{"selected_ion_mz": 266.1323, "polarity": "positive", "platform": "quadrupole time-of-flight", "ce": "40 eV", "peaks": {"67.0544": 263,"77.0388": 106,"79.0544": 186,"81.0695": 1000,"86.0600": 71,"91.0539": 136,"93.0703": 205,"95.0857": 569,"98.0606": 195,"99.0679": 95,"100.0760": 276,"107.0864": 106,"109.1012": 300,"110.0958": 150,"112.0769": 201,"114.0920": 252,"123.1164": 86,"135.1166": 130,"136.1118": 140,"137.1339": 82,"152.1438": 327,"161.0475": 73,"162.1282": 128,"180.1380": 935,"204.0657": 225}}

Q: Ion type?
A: [M+H]+
Q: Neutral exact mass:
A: 265.1249
Q: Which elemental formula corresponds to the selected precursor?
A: C13H20N3OS+
Q: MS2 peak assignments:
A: 180.1380 C11H18NO+; 152.1438 C10H18N+; 109.1012 C8H13+; 95.0857 C7H11+; 81.0695 C6H9+
Q: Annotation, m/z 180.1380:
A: C11H18NO+
Q: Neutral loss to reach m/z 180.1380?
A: C2H2N2S
Q: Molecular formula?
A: C13H19N3OS
Q: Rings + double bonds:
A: 6
Q: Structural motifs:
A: amide, piperidine
Q: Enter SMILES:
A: N1(C(=O)c2cnns2)CCC(C)C2CCCCC21
